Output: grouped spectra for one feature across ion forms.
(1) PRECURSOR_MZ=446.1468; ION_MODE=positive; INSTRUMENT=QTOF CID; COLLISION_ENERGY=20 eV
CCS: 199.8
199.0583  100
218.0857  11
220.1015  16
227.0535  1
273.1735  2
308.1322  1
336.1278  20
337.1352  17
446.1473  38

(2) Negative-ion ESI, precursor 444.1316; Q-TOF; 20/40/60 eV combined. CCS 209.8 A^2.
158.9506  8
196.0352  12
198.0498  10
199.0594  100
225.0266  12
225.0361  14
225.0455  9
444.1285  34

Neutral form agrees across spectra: 445.1395 from 446.1468 as [M+H]+; 445.1389 from 444.1316 as [M-H]-.
Formula	C23H27NO4S2
Fragments	from the [M-H]- precursor, 199.0594 C13H11S-, 198.0498 C13H10S-
Smiles	O=C(C(Sc1ccccc1)c1ccccc1)N(CC1CCCO1)C1CCS(=O)(=O)C1
